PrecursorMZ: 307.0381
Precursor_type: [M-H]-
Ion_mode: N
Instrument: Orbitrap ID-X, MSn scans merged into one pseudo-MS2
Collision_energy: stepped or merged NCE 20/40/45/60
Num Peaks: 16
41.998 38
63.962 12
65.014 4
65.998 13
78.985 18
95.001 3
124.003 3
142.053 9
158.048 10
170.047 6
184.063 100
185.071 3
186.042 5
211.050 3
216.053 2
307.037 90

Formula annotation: C13H12N2O5S. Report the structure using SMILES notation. COC(=O)c1c(S(C)(=O)=O)[nH]c(-c2ccccc2)nc1=O. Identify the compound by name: methyl 4-(methylsulfonyl)-6-oxo-2-phenyl-1,6-dihydro-5-pyrimidinecarboxylate.
